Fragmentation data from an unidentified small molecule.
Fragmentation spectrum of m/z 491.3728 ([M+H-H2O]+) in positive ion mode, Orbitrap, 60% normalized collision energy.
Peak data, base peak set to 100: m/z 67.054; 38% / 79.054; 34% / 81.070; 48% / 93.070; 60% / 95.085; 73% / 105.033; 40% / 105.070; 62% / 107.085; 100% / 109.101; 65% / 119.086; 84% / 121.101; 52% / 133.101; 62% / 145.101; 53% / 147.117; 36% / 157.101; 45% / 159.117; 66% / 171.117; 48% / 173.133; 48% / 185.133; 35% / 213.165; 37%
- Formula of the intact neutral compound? C30H52O6
- Assigned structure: CC(C)(O)C(O)CCC(CO)C1CCC2(C)C3=C(CC(O)C12C)C1(C)CC(O)C(O)C(C)(C)C1CC3
- Which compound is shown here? Fasciculol C
